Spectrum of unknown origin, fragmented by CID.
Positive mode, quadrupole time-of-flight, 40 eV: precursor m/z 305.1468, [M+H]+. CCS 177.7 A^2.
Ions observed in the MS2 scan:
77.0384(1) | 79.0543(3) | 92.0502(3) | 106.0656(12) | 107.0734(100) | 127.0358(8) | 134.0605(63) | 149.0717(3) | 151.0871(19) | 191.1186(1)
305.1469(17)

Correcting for [M+H]+, the parent compound comes out at 305.1468 - 1.0073 = 304.1395 Da.
Formula: C17H18F2N2O, +2.6 ppm, RDBE 9 (one of 29 candidates at 10 ppm).
Taking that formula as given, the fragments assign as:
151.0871 C8H11N2O+, loss of C9H8F2
134.0605 C8H8NO+, loss of C9H11F2N
127.0358 C7H5F2+, loss of C10H14N2O
107.0734 C7H9N+, loss of C10H10F2NO
106.0656 C7H8N+, loss of C10H11F2NO
Which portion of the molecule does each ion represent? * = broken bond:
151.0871 *NC(=O)Cc1ccc(C)nc1
134.0605 *C(=O)Cc1ccc(C)nc1
127.0358 *C(*)c1cc(F)ccc1F
107.0734 *Cc1ccc(C)nc1
Best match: CCC(NC(=O)Cc1ccc(C)nc1)c1cc(F)ccc1F [C17H18F2N2O]
